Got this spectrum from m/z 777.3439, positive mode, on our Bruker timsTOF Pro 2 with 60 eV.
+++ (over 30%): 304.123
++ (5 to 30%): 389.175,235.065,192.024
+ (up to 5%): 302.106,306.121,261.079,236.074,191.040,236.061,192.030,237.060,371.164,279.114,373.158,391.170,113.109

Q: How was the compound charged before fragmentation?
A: [2M+H]+
Q: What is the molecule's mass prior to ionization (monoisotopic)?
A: 388.1681
Q: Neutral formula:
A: C18H24N6O2S
Q: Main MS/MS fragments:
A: 389.175 C18H25N6O2S+, 304.123 C14H18N5OS+, 235.065 C10H11N4OS+
Q: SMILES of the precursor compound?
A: CC(C(=O)NC1CC1)N1CCN(C(=O)c2csc(-c3cnn(C)c3)n2)CC1
